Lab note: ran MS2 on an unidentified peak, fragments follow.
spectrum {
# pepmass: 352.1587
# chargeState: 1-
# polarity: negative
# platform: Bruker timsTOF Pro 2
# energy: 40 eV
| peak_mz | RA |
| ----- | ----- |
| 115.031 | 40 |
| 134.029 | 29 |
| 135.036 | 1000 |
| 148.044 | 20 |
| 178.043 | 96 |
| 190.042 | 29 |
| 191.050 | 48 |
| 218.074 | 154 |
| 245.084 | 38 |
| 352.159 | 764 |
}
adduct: [M-H]-
formula: C19H20FN5O
smiles: O=C(NCC1CCN(C)C1c1cccnc1)c1cc(F)cc2[nH]cnc12
